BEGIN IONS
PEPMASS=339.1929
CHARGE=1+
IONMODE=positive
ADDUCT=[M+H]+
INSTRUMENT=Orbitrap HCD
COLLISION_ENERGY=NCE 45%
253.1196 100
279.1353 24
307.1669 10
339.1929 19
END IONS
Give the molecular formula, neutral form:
C18H22N6O
Give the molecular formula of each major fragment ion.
307.1669 C17H19N6+, 279.1353 C15H15N6+, 253.1196 C13H13N6+
Which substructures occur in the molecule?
methoxy, benzene ring, piperidine, pyrazole
What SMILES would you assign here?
COC1CCN(c2nnc(-c3cc(-c4ccccc4)n[nH]3)n2C)CC1
